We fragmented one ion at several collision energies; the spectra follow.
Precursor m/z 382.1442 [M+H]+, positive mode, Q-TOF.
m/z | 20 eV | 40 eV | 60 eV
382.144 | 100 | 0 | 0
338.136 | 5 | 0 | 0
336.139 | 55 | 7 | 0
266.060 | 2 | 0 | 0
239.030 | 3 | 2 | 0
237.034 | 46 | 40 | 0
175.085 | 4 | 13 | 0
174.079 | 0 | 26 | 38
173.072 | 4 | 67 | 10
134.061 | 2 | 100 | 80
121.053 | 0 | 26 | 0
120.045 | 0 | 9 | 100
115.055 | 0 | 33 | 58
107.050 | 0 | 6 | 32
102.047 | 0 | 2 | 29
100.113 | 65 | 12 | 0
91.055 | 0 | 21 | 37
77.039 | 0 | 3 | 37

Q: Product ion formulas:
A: 336.139 C16H22N3O3S+; 237.034 C10H9N2O3S+; 175.085 C10H11N2O+; 174.079 C10H10N2O+; 173.072 C10H9N2O+; 107.050 C7H7O+; 100.113 C6H14N+; 91.055 C7H7+
Q: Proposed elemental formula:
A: C17H23N3O5S
Q: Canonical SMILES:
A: CCC(C)CC(NS(=O)(=O)c1cnn(-c2ccccc2OC)c1)C(=O)O
Q: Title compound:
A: 2-[1-(2-methoxyphenyl)-1H-pyrazole-4-sulfonamido]-4-methylhexanoic acid
